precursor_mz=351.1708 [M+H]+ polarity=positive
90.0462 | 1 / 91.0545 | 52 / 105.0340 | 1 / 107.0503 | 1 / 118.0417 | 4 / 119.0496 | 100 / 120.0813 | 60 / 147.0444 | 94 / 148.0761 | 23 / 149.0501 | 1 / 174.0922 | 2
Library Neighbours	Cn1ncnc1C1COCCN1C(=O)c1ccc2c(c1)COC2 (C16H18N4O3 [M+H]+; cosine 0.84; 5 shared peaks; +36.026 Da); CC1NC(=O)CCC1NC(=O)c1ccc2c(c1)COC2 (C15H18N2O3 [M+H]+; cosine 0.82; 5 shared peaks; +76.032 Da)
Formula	C21H22N2O3
Precursor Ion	C21H23N2O3+
Smiles	CNC(=O)c1ccc(CN(C(=O)c2ccc3c(c2)COC3)C2CC2)cc1
Name	N-cyclopropyl-N-{[4-(methylcarbamoyl)phenyl]methyl}-1,3-dihydro-2-benzofuran-5-carboxamide
Instrument	Bruker timsTOF Pro 2
Collision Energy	40 eV
Ccs	187.8
